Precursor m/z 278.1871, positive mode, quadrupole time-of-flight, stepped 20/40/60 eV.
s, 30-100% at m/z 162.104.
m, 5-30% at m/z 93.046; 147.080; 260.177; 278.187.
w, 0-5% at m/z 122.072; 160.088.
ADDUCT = [M+H]+
FORMULA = C15H23N3O2
SMILES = Cc1ccnc(N2CCCC2C2COCCC2(C)O)n1
